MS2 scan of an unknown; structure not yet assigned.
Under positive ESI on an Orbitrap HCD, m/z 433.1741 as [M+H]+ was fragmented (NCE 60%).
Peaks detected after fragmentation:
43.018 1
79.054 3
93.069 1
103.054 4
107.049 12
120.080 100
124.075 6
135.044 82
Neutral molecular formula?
C25H24N2O5
Please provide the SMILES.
COc1cccc(NC(=O)C(Cc2ccccc2)NC(=O)C2COc3ccccc3O2)c1
Title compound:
EiM08-08788
